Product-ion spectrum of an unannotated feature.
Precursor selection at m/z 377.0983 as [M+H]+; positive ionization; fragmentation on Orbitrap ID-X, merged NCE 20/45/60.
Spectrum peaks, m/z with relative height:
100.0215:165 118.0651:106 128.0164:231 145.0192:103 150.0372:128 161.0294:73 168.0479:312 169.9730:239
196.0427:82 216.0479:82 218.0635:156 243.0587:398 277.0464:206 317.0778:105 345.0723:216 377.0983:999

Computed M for [M+H]+: 377.0983 - 1.0073 = 376.0910
Within 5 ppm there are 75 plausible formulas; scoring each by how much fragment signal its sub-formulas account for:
C18H20N2O3S2 -1.4 ppm, 100%
C12H21N6O2PS2 +1.4 ppm, 100%
C12H19F3N2O6S -1.5 ppm, 82%
C16H14F2N6OS -2.0 ppm, 79%
Equal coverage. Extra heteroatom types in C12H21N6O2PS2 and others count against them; C18H20N2O3S2 stands (-1.4 ppm, RDBE 10).
Diagnostic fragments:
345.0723 C17H17N2O2S2+, loss of methanol (CH4O)
317.0778 C16H17N2OS2+, loss of C2H4O2
277.0464 C13H13N2OS2+, loss of C5H8O2
243.0587 C13H11N2OS+, loss of C5H10O2S
169.9730 C6H4NOS2+, loss of C12H17NO2
The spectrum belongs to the C18H20N2O3S2 compound CCC(Sc1nc2c(c(=O)n1-c1ccc(C)cc1)SCC2)C(=O)OC.
